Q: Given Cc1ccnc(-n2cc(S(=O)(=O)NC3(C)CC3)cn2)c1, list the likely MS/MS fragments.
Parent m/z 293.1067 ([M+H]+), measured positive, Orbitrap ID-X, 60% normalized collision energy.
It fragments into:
70.0648 12 C4H8N+
81.0570 20
108.0679 100
110.0597 49
119.0601 13
125.0051 11
158.0711 32 C9H8N3+
159.0790 43 C9H9N3+
